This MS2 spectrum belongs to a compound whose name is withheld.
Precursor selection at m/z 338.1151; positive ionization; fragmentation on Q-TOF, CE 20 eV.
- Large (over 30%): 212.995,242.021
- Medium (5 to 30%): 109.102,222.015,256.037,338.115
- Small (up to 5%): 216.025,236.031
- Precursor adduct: [M+H]+
- Anyone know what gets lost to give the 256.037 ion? C6H10
- From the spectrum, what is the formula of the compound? C13H18F3N3O2S
- Molecular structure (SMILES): O=S(=O)(c1cn(C)nc1C(F)(F)F)N1CC(C)(C)C1C1CC1
